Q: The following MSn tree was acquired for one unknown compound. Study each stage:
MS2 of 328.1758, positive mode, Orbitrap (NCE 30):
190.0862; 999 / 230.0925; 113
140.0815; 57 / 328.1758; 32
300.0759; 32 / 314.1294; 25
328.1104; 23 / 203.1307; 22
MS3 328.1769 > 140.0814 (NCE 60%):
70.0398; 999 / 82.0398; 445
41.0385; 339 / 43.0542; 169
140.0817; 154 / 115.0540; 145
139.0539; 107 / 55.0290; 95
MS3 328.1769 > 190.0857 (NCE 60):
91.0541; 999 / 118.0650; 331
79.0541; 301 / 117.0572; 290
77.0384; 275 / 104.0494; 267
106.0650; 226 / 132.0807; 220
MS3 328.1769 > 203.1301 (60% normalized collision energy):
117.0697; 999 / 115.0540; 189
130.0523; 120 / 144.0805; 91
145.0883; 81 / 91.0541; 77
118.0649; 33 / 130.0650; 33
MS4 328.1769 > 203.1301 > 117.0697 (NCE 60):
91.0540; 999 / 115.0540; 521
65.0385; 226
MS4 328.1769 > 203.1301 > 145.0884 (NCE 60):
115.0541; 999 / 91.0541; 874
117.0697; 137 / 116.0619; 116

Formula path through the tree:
C17H22N5O2+ -(C6H10N4)-> C11H12NO2+
- Adduct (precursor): [M+H]+
- Give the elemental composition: C17H21N5O2
- Propose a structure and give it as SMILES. O=C(c1ccc(N2CCOCC2)cc1)N1CC(Cn2ccnn2)C1
